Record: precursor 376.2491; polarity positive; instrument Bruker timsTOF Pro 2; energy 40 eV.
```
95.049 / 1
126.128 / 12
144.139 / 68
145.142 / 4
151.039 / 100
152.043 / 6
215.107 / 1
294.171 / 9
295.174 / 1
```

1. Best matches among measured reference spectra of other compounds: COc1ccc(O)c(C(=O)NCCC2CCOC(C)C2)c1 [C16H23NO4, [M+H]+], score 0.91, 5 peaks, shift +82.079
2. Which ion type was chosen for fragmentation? [M+H]+
3. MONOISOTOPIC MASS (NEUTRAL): 375.2410
4. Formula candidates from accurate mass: C22H33NO4 (+2.3 ppm), C16H34N5O3P (+5.1 ppm), C22H34ClN3 (-6.1 ppm), C18H35FN3O2P (-8.7 ppm); 23 CHNOPSFCl formulas within 10 ppm
5. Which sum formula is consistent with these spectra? C22H33NO4
6. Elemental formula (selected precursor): C22H34NO4+
7. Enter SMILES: c1c(OC)ccc(C(=O)N2CCC(CO)(CCC)C2)c1OC1CCCCC1
